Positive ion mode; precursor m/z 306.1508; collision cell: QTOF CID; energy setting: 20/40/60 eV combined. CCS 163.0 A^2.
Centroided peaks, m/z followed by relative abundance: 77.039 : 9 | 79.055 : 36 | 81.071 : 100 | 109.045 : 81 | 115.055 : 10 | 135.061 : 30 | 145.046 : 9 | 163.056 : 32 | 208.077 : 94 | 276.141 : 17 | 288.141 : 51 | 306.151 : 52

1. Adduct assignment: [M+H]+
2. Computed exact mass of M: 305.1427
3. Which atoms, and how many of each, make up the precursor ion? C17H21FNO3+
4. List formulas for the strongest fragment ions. 208.077 C11H11FNO2+; 109.045 C7H6F+; 81.071 C6H9+
5. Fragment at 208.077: C11H11FNO2+
6. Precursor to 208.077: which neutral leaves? C6H10O
7. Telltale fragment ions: 109.045 = fluorobenzyl
8. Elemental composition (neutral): C17H20FNO3
9. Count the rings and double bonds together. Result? 8
10. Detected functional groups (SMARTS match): imide, benzene ring, aryl fluoride
11. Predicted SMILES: O=C1CC(Cc2ccc(F)cc2)C(=O)N1CCC1CCCO1
12. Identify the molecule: 3-[(4-fluorophenyl)methyl]-1-[2-(oxolan-2-yl)ethyl]pyrrolidine-2,5-dione
